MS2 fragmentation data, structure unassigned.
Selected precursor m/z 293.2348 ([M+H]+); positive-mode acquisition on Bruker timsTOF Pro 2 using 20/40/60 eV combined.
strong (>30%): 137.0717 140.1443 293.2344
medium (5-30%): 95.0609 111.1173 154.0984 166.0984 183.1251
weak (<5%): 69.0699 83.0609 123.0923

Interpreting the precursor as [M+H]+ gives M = 293.2348 - 1.0073, i.e. 292.2275 Da.
Filtering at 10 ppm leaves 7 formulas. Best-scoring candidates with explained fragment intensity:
C13H29FN4O2 +0.2 ppm, 30%
C14H33N2O2P -1.5 ppm, 30%
C16H28N4O +4.1 ppm, 100%
C13H32N4OS -7.4 ppm, 30%
C9H25FN10 +9.4 ppm, 32%
The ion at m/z 137.0717 discriminates the candidates: C16H28N4O gives C7H9N2O+, while C9H25FN10 offers no subformula.
C16H28N4O explains the most fragment signal, so it is taken as the formula (+4.1 ppm, 5 rings plus double bonds).
Subformula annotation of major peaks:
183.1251 C8H15N4O+, loss of C8H14
166.0984 C8H12N3O+, loss of C8H17N
154.0984 C7H12N3O+, loss of C9H17N
140.1443 C9H18N+, loss of C7H11N3O
137.0717 C7H9N2O+, loss of C9H20N2
Top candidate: 3-[(2,4-dimethylcyclohexyl)amino]-2-[(1-methyl-1H-pyrazol-4-yl)methyl]propanamide, C16H28N4O, SMILES CC1CCC(NCC(Cc2cnn(C)c2)C(N)=O)C(C)C1
Stereo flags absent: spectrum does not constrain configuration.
